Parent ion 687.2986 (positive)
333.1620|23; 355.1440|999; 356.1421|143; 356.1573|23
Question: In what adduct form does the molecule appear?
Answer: [2M+Na]+
Question: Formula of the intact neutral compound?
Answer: C18H21FN2O3
Question: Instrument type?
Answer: Bruker timsTOF Pro 2
Question: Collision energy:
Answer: 40 eV
Question: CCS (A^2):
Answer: 259.5
